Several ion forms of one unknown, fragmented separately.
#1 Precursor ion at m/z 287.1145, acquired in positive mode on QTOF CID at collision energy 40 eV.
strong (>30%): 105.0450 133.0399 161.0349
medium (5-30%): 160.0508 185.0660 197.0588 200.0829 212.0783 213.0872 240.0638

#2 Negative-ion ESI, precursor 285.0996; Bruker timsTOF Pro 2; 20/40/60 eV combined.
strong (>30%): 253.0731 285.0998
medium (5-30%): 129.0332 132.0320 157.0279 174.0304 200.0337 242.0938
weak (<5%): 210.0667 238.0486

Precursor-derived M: 286.1072 from 287.1145 as [M+H]+; 286.1069 from 285.0996 as [M-H]-.
Formula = C14H14N4O3
Fragments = from the [M+H]+ precursor, 133.0399 C7H5N2O+, 105.0450 C6H5N2+
Smiles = c1(C2(COC)CC2)noc(-c2cccc3[nH]c(=O)[nH]c23)n1
